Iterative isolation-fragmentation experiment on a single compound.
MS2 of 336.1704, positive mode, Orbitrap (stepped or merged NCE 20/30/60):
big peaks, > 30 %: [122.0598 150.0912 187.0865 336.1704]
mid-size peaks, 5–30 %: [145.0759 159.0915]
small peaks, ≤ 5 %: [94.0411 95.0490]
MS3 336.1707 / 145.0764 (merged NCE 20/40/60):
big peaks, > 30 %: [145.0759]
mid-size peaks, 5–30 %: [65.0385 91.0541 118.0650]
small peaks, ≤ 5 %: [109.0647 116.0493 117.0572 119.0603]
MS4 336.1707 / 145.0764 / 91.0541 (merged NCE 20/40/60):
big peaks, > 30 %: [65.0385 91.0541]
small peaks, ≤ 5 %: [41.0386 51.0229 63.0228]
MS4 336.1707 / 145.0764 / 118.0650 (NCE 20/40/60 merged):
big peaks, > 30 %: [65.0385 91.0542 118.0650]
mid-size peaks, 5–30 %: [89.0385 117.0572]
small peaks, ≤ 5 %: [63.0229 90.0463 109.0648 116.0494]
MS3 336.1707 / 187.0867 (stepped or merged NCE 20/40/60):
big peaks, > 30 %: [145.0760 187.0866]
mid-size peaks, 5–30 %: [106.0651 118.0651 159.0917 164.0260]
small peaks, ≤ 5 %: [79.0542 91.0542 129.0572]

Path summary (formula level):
C20H22N3O2+, minus C11H13NO2 gives C9H9N2+, minus C2H2N2 gives C7H7+
C20H22N3O2+, minus C11H13NO2 gives C9H9N2+, minus CHN gives C8H8N+
C20H22N3O2+, minus C9H11NO gives C11H11N2O+
1. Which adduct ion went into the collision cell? [M+H]+
2. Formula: C20H21N3O2
3. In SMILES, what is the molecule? c1cc2nc(C3CC(=O)N(c4ccc(OCC)cc4)C3)[nH]c2cc1C
